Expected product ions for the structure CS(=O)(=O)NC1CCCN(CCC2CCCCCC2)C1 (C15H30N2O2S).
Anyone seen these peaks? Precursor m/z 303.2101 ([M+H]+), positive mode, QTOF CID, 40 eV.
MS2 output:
**DOMINANT** 83.0855 [C6H11+], 84.0809 [C5H10N+], 98.0966 [C6H12N+], 208.2069 [C14H26N+], 303.2106 [C15H31N2O2S+]
**INTERMEDIATE** 69.0699 [C5H9+], 113.1071 [C6H13N2+], 179.0854
Ion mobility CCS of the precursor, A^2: 177.8
